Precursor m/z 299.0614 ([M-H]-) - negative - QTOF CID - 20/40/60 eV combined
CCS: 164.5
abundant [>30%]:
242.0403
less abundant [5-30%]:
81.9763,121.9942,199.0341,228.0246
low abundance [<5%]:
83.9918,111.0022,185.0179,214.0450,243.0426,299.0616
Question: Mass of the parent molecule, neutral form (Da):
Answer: 300.0681
Question: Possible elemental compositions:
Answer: C14H18ClO3P (+1.6 ppm), C14H12N4O2S (+1.9 ppm), C11H18F2O3S2 (+7.1 ppm); 54 CHNOPSFCl formulas within 10 ppm
Question: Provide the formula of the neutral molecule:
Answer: C14H12N4O2S
Question: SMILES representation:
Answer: C(=O)(Cn1cnc2c(-c3ccccc3)nsc2c1=O)NC
